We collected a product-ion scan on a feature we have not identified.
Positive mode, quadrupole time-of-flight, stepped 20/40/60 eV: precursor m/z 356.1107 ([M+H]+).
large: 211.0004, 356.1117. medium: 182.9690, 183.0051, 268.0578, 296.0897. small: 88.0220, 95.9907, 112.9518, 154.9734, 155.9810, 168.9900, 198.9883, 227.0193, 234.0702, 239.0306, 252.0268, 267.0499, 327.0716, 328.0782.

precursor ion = C15H22N3O3S2+
formula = C15H21N3O3S2
groups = ester; amide; methoxy; thiophene; thiazole
smiles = CCN(CC)c1nc2sc(C(=O)NC(C)(C)C(=O)OC)cc2s1
